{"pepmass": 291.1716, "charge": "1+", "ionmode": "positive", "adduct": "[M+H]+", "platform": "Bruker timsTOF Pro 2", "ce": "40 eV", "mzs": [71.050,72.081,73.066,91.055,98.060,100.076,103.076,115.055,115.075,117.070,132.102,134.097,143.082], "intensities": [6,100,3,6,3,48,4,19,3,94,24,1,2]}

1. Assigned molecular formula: C16H22N2O3
2. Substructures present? ester; methoxy; urea; benzene ring
3. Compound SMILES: C1(NC(=O)NCC(C)(C)C(=O)OC)Cc2ccccc2C1
4. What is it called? methyl 3-{[(2,3-dihydro-1H-inden-2-yl)carbamoyl]amino}-2,2-dimethylpropanoate
